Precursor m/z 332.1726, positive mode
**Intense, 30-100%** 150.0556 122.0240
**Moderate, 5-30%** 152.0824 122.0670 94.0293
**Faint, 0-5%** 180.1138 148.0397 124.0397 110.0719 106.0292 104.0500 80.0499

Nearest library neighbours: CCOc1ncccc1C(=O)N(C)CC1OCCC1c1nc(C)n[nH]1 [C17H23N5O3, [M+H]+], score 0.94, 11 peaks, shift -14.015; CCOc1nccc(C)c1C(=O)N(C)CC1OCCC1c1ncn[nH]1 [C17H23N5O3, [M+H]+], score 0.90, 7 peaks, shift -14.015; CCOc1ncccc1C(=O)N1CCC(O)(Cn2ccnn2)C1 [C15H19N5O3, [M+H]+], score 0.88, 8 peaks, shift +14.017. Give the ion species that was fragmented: [M+H]+. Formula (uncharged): C16H21N5O3. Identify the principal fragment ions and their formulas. 152.0824 C7H10N3O+; 150.0556 C8H8NO2+; 122.0240 C6H4NO2+. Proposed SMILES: CCOc1ncccc1C(=O)N(C)CC1OCCC1c1ncn[nH]1. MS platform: Bruker timsTOF Pro 2. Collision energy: 40 eV. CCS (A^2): 175.0.
